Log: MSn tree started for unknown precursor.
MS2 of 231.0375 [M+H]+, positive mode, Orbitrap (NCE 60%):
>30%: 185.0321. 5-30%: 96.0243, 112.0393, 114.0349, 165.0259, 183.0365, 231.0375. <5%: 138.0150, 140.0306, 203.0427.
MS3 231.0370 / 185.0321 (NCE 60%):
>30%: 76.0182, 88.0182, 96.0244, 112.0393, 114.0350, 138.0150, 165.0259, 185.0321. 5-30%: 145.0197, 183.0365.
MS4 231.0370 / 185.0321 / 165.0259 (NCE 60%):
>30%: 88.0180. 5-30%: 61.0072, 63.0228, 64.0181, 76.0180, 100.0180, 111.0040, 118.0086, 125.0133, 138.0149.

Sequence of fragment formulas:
C9H6F3N2O2+, minus CH2O2 gives C8H4F3N2+, minus FH gives C8H3F2N2+
1. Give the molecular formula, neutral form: C9H5F3N2O2
2. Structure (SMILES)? O=C(O)c1cccn2cc(C(F)(F)F)nc12
